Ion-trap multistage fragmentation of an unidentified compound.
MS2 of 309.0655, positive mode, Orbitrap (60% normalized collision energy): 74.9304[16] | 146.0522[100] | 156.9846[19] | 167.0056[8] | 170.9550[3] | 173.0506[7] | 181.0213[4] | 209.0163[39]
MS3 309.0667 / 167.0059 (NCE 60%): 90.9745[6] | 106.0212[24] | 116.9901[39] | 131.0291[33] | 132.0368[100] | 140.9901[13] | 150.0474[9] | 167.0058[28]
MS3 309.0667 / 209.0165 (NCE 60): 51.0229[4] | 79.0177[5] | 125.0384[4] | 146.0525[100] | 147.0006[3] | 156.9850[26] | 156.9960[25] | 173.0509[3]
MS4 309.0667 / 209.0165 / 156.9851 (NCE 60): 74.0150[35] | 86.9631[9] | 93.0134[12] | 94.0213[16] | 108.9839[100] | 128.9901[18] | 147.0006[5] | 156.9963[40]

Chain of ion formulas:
C12H11ClFN6O+, minus C3H6N6O gives C9H5ClF+
C12H11ClFN6O+, minus CH4N6 gives C11H7ClFO+
Question: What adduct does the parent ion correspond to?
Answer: [M+H]+
Question: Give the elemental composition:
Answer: C12H10ClFN6O
Question: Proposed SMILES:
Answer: c1cc(F)c(Cl)cc1-c1ccc(CNn2nnnc2N)o1
